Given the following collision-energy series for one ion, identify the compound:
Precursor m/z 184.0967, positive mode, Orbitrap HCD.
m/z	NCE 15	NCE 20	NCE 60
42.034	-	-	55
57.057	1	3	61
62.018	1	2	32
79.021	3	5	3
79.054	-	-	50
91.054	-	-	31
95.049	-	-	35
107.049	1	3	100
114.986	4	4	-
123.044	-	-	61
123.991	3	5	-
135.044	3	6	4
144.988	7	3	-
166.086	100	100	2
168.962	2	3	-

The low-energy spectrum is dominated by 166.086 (C9H12NO2+), the high-energy spectrum by 107.049 (C7H7O+).
What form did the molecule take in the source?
[M+H]+
Which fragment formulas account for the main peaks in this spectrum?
166.086 C9H12NO2+, 123.044 C7H7O2+, 107.049 C7H7O+, 95.049 C6H7O+, 91.054 C7H7+, 79.054 C6H7+, 57.057 C3H7N+, 42.034 C2H4N+
What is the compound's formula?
C9H13NO3
Which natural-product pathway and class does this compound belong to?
Alkaloids > Tyrosine alkaloids > Phenylethylamines
Any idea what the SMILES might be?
CNCC(O)c1ccc(O)c(O)c1
Compound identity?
DL-Adrenaline
